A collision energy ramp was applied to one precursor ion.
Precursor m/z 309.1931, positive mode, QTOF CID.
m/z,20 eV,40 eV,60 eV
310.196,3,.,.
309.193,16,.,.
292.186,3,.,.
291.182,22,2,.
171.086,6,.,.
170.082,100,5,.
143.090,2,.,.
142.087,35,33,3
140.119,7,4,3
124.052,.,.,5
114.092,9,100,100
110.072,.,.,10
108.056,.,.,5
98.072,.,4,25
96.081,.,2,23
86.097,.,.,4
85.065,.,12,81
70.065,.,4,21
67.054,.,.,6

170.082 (C8H12NO3+) dominates at low energy and 114.092 (C6H12NO+) at high energy.
ADDUCT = [M+H]+
FRAGMENTS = 291.182 C15H23N4O2+, 170.082 C8H12NO3+, 142.087 C7H12NO2+, 114.092 C6H12NO+, 110.072 C5H8N3+, 98.072 C4H8N3+, 96.081 C6H10N+, 85.065 C5H9O+
FORMULA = C15H24N4O3
SMILES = O=C(CN1CCCCC(O)C1=O)Nc1cc(C)n(C(C)C)n1
NAME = 2-(3-hydroxy-2-oxoazepan-1-yl)-N-[5-methyl-1-(propan-2-yl)-1H-pyrazol-3-yl]acetamide
